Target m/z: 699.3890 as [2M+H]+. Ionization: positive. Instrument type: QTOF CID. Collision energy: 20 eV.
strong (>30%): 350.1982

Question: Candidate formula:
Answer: C20H23N5O
Question: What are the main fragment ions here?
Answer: 350.1982 C20H24N5O+
